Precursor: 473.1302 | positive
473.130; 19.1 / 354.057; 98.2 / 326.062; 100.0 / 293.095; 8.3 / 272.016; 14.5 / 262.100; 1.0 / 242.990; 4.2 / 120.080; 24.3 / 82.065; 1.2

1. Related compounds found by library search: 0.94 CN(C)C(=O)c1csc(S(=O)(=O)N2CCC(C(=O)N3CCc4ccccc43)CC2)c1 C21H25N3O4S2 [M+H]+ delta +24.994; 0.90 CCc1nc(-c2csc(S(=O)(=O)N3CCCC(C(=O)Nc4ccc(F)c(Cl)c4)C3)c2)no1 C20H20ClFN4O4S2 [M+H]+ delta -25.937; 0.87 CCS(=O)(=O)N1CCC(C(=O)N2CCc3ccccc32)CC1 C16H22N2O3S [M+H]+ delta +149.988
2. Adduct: [M+H]+
3. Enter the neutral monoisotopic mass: 472.1239
4. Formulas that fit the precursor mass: C22H24N4O4S2 (-2.1 ppm), C11H22Cl2F4N10O2 (-2.4 ppm), C19H25ClF4N2O3S (+4.0 ppm); 203 CHNOPSFCl formulas within 5 ppm
5. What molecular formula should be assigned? C22H24N4O4S2
6. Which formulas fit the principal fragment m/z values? 354.057 C14H16N3O4S2+, 326.062 C13H16N3O3S2+, 293.095 C14H17N2O3S+, 272.016 C9H10N3O3S2+, 120.080 C8H10N+
7. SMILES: C1CC(C(=O)N2CCc3ccccc32)CCN1S(=O)(=O)c1cc(-c2noc(C)n2)sc1C
8. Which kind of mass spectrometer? Orbitrap ID-X
9. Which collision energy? 20% (normalized)
